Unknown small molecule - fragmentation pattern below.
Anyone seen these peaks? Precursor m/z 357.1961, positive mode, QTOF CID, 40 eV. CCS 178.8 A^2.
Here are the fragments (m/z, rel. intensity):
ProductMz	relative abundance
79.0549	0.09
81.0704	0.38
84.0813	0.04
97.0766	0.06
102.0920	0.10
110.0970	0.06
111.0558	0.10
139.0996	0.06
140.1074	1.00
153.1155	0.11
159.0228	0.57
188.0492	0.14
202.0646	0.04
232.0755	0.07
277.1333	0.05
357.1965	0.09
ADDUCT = [M+H]+
NEUTRAL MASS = 356.1882
PRECURSOR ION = C16H29N4O3S+
FRAGMENTS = 277.1333 C10H21N4O3S+, 202.0646 C7H12N3O2S+, 140.1074 C8H14NO+, 110.0970 C7H12N+, 102.0920 C5H12NO+, 97.0766 C5H9N2+, 81.0704 C6H9+, 79.0549 C6H7+
FORMULA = C16H28N4O3S
RDBE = 5
GROUPS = tertiary amine, sulfonamide, morpholine, pyrazole
SMILES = Cc1cnn(C)c1S(=O)(=O)N1CC2(CCCC2)OCC1CN(C)C
